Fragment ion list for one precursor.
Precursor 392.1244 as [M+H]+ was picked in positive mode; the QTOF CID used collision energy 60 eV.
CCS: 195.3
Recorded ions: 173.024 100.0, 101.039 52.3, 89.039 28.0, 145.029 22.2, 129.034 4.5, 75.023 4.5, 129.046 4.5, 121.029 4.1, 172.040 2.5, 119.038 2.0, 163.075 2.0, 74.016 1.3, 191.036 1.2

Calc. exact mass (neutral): 391.1168
Report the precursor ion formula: C21H18N3O5+
Exercise: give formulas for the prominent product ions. 173.024 C10H5O3+; 145.029 C9H5O2+; 129.046 C8H5N2+; 129.034 C9H5O+; 101.039 C8H5+; 89.039 C7H5+; 75.023 C6H3+
m/z 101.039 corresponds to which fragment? C8H5+
Q: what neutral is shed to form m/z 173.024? C11H13N3O2
From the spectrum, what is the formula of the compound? C21H17N3O5
Calc. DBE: 15
Structural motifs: amide, benzene ring
2D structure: CCCOc1ccc(-c2nonc2NC(=O)c2cc3ccccc3oc2=O)cc1
